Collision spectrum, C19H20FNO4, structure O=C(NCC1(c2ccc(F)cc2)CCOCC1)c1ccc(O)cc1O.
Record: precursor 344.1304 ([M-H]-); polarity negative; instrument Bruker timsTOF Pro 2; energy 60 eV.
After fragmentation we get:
mz: 135.0082; 91.0195; 136.0164; 164.0365; 109.0295; 147.0613; 166.0512; 165.0445; 121.0283; 157.0665; 159.0660
height: 100; 57; 21; 19; 14; 9; 7; 7; 6; 5; 5
label: C7H3O3-; -; C7H4O3-; -; C6H5O2-; C10H8F-; C8H8NO3-; -; C7H5O2-; -; -
CCS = 181.4
